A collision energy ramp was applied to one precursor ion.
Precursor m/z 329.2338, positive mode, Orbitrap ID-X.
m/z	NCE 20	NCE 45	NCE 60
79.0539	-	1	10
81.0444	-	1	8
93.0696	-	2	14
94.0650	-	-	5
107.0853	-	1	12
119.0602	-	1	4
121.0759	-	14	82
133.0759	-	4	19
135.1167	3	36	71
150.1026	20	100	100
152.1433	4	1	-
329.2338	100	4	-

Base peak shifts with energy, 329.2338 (C19H29N4O+) first, then 150.1026 (C8H12N3+) at the top of the ramp.
1. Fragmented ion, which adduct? [M+H]+
2. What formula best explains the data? C19H28N4O
3. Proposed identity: N-(adamantan-2-yl)-2-[2-(1H-pyrazol-5-yl)pyrrolidin-1-yl]acetamide
4. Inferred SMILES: O=C(CN1CCCC1c1ccn[nH]1)NC1C2CC3CC(C2)CC1C3
